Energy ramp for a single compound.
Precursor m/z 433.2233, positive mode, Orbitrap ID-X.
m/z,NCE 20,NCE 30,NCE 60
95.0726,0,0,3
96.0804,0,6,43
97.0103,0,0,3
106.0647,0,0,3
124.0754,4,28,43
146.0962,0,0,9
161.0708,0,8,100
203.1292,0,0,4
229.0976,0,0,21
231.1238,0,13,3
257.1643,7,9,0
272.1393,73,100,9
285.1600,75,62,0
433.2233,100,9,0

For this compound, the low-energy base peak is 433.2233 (C25H29N4O3+) and the high-energy base peak is 161.0708 (C9H9N2O+).
Q: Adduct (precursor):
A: [M+H]+
Q: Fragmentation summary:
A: 272.1393 C15H18N3O2+, 229.0976 C13H13N2O2+, 161.0708 C9H9N2O+, 124.0754 C7H10NO+, 96.0804 C6H10N+
Q: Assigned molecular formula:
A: C25H28N4O3
Q: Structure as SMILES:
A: COc1ccc(-c2noc(C3CCN(CC(=O)Nc4ccc5c(c4)CCC5)CC3)n2)cc1
